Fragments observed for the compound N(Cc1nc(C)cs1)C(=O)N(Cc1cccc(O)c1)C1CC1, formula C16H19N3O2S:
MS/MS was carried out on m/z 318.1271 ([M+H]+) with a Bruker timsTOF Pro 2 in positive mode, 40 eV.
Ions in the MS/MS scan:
dominant (above 30% of base peak): [107.0491 [C7H7O+], 112.0216 [C5H6NS+]]
intermediate (5-30%): [77.0382 [C6H5+], 155.0279 [C6H7N2OS+]]
minor (below 5%): [72.0023, 79.0539 [C6H7+]]
